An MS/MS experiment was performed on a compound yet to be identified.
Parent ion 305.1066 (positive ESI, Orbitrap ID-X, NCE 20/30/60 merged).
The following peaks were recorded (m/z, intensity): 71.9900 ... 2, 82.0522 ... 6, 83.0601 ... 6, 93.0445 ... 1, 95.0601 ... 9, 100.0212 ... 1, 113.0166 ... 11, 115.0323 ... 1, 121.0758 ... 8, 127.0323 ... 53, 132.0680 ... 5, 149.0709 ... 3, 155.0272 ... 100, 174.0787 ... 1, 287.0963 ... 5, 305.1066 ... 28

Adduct [M+H]+ -> M = 305.1066 - 1.0073 = 304.0993 Da
With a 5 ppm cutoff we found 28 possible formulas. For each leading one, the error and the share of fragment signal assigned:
C14H16N4O2S -0.2 ppm, 100%
C13H18ClFN2O3 +1.1 ppm, 95%
C10H19ClF2N2O4 -2.7 ppm, 79%
C11H17FN4O3S -4.0 ppm, 100%
C7H19ClFN6O2P +4.5 ppm, 87%
Tied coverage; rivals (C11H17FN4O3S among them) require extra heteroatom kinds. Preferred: C14H16N4O2S, -0.2 ppm, RDBE 9.
Fragment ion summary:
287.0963 C14H15N4OS+, loss of water (H2O)
155.0272 C6H7N2OS+, loss of C8H10N2O
127.0323 C5H7N2S+, loss of C9H10N2O2
121.0758 C7H9N2+, loss of C7H8N2O2S
113.0166 C4H5N2S+, loss of C10H12N2O2
83.0601 C4H7N2+, loss of C10H10N2O2S
82.0522 C4H6N2+, loss of C10H11N2O2S
Assign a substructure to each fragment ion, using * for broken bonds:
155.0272 *C(=O)CSc1nccn1C
127.0323 *CSc1nccn1C
113.0166 *Sc1nccn1C
83.0601 *c1nccn1C
Pretty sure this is CC(=O)Nc1ccc(NC(=O)CSc2nccn2C)cc1 - formula checks out as C14H16N4O2S.
